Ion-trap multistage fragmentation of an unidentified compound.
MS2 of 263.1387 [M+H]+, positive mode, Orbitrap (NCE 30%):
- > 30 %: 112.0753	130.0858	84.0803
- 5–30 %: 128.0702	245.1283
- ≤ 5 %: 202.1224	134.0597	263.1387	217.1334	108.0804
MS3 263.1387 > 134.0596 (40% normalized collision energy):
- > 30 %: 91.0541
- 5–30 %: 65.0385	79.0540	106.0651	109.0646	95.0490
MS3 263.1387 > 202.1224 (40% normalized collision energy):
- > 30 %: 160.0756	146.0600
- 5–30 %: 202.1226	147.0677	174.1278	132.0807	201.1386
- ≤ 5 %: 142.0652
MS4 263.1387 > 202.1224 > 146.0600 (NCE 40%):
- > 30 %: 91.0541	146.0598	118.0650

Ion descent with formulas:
C14H19N2O3+ -(C6H11NO2)-> C8H8NO+
C14H19N2O3+ -(CH3NO2)-> C13H16NO+ -(C4H8)-> C9H8NO+
formula: C14H18N2O3
smiles: Cc1cccc(NC(=O)N2CCCC(C(=O)O)C2)c1
